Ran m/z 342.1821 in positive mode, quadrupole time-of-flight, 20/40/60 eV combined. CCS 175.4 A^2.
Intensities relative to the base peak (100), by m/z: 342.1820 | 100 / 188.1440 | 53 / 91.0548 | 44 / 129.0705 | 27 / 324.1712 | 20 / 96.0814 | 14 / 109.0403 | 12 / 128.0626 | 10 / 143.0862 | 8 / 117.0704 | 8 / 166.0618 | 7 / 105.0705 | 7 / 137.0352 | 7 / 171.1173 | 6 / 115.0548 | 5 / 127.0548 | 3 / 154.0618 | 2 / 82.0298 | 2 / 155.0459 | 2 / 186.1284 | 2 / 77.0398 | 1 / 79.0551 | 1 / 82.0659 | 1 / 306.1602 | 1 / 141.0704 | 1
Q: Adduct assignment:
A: [M+H]+
Q: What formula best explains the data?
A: C19H23N3O3
Q: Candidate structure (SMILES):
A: COc1cc(C(=O)N2CCCC(CO)(Cc3ccccc3)C2)ncn1
